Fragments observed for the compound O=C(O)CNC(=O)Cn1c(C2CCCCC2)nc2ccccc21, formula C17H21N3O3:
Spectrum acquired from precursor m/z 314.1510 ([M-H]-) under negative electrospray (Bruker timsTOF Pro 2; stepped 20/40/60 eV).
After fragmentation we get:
Minor | 130.054	131.061	196.100	211.124
Moderate | 74.026	169.077	198.116	239.120	270.162
Major | 197.109	199.125	213.140	314.151
Ion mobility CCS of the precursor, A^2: 183.1
